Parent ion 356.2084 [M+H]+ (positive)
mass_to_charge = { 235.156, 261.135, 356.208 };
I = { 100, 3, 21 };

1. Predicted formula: C19H25N5O2
2. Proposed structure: Cc1cc(C)c(C(=O)N2CCC(c3cc(O)nc(N4CCCC4)n3)C2)[nH]1
3. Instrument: Bruker timsTOF Pro 2
4. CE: 20 eV
5. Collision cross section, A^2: 186.0
